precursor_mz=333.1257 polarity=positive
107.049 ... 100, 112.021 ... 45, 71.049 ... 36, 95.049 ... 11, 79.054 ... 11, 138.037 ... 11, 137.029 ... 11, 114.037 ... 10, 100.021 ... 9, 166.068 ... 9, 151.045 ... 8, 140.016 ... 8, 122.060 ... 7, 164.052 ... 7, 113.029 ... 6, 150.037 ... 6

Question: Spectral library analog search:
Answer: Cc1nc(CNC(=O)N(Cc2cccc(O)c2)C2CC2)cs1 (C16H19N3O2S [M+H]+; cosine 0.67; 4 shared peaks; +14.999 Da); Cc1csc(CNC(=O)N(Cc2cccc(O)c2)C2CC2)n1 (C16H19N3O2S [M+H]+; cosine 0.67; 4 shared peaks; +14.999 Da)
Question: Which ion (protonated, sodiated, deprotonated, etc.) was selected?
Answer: [M+H]+
Question: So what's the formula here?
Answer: C17H20N2O3S
Question: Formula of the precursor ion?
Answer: C17H21N2O3S+
Question: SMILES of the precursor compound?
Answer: Cc1nc(C2CCCOC2)sc1C(=O)NCc1cccc(O)c1
Question: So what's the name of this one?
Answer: N-[(3-hydroxyphenyl)methyl]-4-methyl-2-(oxan-3-yl)-1,3-thiazole-5-carboxamide
Question: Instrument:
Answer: Orbitrap ID-X
Question: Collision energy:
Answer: NCE 60%
